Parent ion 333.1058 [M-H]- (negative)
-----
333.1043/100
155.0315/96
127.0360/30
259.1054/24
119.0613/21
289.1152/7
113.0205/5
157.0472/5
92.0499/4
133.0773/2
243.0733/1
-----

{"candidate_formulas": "C17H16F2N2O3 (+0.5 ppm), C20H15FN2O2 (+4.0 ppm), C12H25ClF2N2S2 (+4.5 ppm), C17H19FN2O2S (-6.1 ppm); 77 CHNOPSFCl formulas within 10 ppm", "formula": "C17H16F2N2O3", "smiles": "O=C(O)c1cccnc1CN1CCOC(c2ccc(F)c(F)c2)C1", "name": "2-{[2-(3,4-difluorophenyl)morpholin-4-yl]methyl}pyridine-3-carboxylic acid", "instrument": "Bruker timsTOF Pro 2", "collision_energy": "20 eV", "ccs": "183.8"}
